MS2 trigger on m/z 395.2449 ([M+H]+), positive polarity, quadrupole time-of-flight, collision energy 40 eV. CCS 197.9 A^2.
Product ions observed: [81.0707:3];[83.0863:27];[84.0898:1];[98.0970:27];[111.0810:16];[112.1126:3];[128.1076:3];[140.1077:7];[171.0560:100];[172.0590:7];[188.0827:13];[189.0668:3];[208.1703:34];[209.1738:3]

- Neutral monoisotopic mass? 394.2369
- What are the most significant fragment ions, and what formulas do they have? 208.1703 C13H22NO+, 171.0560 C10H7N2O+, 111.0810 C7H11O+, 98.0970 C6H12N+, 83.0863 C6H11+
- Interpret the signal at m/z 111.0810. C7H11O+
- What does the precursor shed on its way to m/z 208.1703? C10H9N3O
- From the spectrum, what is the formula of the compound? C23H30N4O2
- Which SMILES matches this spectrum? c1(-n2cnc(C(=O)NC3(C)CCN(C(=O)C4CCC(C)C4)CC3)c2)ccccc1
